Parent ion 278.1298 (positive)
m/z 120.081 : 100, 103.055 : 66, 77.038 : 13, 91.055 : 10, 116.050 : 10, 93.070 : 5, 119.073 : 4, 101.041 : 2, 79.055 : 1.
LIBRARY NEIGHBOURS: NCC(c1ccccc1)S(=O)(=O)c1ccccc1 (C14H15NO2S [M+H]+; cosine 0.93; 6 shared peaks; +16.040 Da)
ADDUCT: [M+H-CH3OH]+
CANDIDATE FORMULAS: C15H20FN3O3 (-0.4 ppm), C16H24NO3P (-2.1 ppm), C17H24ClNO2 (-2.6 ppm), C18H19N3O2 (+3.3 ppm), C13H25FNO4P (-5.8 ppm); 27 CHNOPSFCl formulas within 10 ppm
FORMULA: C18H19N3O2
DIAGNOSTIC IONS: 91.055 = benzyl/tropylium; 77.038 = phenyl
GROUPS: methoxy; nitrile; urea; benzene ring
SMILES: COC(CNC(=O)NCc1ccc(C#N)cc1)c1ccccc1
INSTRUMENT: Bruker timsTOF Pro 2
COLLISION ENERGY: 40 eV
